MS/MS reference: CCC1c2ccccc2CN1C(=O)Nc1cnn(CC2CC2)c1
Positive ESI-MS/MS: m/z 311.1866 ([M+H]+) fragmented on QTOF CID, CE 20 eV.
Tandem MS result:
110.0354;0.04
122.0358;0.03
131.0862;0.30
146.0974;0.03
148.1128;0.26
164.0824;0.48
257.1405;1.00
311.1873;0.77
Ion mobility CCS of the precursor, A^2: 184.2
